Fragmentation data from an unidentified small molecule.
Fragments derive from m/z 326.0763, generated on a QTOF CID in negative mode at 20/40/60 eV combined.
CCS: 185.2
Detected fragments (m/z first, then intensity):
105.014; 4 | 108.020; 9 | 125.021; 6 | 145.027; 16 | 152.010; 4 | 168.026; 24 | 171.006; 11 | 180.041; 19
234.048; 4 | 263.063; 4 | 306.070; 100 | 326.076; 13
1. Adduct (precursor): [M-H]-
2. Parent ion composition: C14H11F3N3O3-
3. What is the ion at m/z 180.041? C7H6N3O3-
4. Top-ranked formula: C14H12F3N3O3
5. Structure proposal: CCOC(=O)c1cc(NC(=O)Cc2cc(F)c(F)cc2F)[nH]n1
